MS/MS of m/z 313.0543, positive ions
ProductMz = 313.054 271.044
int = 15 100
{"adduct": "[M+H]+", "formula": "C13H17BrN2O2", "fragments": "271.044 C11H16BrN2O+", "neutral_losses": "C2H2O (ketene) to 271.044", "groups": "amide, pyridine, aryl bromide", "smiles": "C1COCCC1CN(C(C)=O)c1ccc(Br)cn1", "instrument": "Bruker timsTOF Pro 2", "collision_energy": "20 eV", "ccs": "162.7"}
